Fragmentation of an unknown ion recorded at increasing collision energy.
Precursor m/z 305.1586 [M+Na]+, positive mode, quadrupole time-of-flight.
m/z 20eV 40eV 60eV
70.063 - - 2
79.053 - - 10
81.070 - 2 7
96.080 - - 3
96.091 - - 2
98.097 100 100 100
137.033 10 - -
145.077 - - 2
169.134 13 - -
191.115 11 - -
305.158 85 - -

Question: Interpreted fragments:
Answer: 191.115 C9H16N2NaO+; 169.134 C9H17N2O+; 98.097 C6H12N+; 79.053 C6H7+
Question: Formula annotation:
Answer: C13H22N4O3
Question: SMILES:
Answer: CCNC(=O)N1CCCCCC1c1noc(COC)n1
